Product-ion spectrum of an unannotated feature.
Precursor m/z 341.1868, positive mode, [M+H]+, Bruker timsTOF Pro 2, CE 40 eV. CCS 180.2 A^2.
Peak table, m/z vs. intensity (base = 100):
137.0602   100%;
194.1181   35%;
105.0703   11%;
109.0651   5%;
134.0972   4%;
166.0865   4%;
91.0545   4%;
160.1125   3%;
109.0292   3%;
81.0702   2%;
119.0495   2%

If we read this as [M+H]+, the neutral should be 341.1868 - 1.0073 = 340.1795 Da.
Entry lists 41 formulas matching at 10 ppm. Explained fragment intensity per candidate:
C17H25FN2O4 -0.9 ppm, 100%
C20H24N2O3 +2.4 ppm, 100%
C15H25ClN6O +5.0 ppm, 100%
C14H25N6O2P +5.5 ppm, 100%
Tied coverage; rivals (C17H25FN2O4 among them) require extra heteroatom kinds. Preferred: C20H24N2O3, +2.4 ppm, RDBE 10.
How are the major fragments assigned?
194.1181 C11H16NO2+, loss of C9H9NO
166.0865 C9H12NO2+, loss of C11H13NO
137.0602 C8H9O2+, loss of C12H16N2O
134.0972 C9H12N+, loss of C11H13NO3
109.0651 C7H9O+, loss of C13H16N2O2
105.0703 C8H9+, loss of C12H16N2O3
91.0545 C7H7+, loss of C13H18N2O3; benzyl/tropylium
Fragment-to-structure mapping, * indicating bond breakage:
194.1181 *CCCN(*)C(=O)c1occc1C(C)C
166.0865 *CN(*)C(=O)c1occc1C(C)C
137.0602 *C(=O)c1occc1C(C)C
109.0651 *c1occc1C(C)C
Structure: CC(C)c1ccoc1C(=O)N1CCCNC(=O)C1Cc1ccccc1 (C20H24N2O3).
